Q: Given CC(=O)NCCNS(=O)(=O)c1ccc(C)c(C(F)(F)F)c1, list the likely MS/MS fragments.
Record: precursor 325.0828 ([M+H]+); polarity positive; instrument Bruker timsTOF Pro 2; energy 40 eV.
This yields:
  86.0604 / 20 "C4H8NO+"
  109.0458 / 6
  139.0356 / 3 "C8H5F2+"
  159.0422 / 100 "C8H6F3+"
  177.0532 / 3
  187.0482 / 39
  207.0088 / 14 "C8H6F3OS+"
  223.0040 / 53 "C8H6F3O2S+"
  224.9995 / 2
  266.0462 / 30 "C10H11F3NO2S+"
  283.0728 / 5 "C10H14F3N2O2S+"
CCS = 171.4
